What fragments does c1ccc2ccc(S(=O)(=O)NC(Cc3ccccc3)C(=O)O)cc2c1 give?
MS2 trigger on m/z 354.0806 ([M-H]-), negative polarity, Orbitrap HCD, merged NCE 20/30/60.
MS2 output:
#质荷比 | 相对强度 | 归属
191.0156 | 100 | C10H7O2S-
206.0264 | 22 | 
354.0777 | 20 | C19H16NO4S-
142.0650 | 20 | 
143.0491 | 10 | 
63.9617 | 5 | O2S-
147.0439 | 3 | C9H7O2-
